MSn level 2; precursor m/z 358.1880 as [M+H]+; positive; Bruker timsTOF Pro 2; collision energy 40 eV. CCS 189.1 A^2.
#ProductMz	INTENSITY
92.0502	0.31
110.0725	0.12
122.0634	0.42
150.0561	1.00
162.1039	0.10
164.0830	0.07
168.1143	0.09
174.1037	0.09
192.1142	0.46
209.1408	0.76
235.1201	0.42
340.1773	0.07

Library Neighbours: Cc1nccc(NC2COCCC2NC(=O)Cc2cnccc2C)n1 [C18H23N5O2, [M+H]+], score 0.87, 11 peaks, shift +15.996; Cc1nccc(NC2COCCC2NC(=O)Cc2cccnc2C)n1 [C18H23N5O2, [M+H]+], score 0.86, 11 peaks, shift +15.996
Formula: C18H23N5O3
Precursor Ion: C18H24N5O3+
Smiles: COc1cccnc1CC(=O)NC1CCOCC1Nc1ccnc(C)n1
